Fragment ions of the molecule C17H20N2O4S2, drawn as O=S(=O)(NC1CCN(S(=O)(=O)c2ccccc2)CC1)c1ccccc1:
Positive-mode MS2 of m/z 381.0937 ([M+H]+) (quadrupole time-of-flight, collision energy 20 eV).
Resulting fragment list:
<Mz>141.0011 170.0276 172.0223 224.0745 226.0716 381.0942</Mz>
<relInt>102 780 32 999 61 122</relInt>
<ion>"C6H5O2S+" "C7H8NO2S+" "" "C11H14NO2S+" "" "C17H21N2O4S2+"</ion>
Collision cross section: 179.2
